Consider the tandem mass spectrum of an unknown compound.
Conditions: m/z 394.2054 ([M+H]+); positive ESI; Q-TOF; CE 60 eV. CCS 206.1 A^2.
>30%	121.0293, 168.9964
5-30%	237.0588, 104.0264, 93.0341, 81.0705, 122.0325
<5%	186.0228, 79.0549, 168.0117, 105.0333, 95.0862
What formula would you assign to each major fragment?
237.0588 C12H13O3S+; 168.9964 C7H5O3S+; 104.0264 C7H4O+
Annotation, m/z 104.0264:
C7H4O+
Write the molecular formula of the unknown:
C21H31NO4S
How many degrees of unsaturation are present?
7
Name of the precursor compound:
4-(cyclopentanesulfonyl)-N-{[1-(2-hydroxyethyl)cyclohexyl]methyl}benzamide
Inferred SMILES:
O=C(NCC1(CCO)CCCCC1)c1ccc(S(=O)(=O)C2CCCC2)cc1
